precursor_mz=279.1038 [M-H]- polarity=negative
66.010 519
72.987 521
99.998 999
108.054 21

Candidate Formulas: C12H22Cl2N2O (+0.6 ppm), C11H16N6OS (+1.6 ppm), C10H18ClFN4O2 (+3.0 ppm), C6H16F4N6S (+6.2 ppm), C13H16F4O2 (+8.7 ppm); 27 CHNOPSFCl formulas within 10 ppm
Formula: C11H16N6OS
Fragments: 99.998 C2H2N3S-
Smiles: Cc1nn(C(C)C)c(C)c1NC(=O)Nc1nncs1
Name: 3-[3,5-dimethyl-1-(propan-2-yl)-1H-pyrazol-4-yl]-1-(1,3,4-thiadiazol-2-yl)urea
Instrument: Bruker timsTOF Pro 2
Collision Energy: 60 eV
Ccs: 172.4
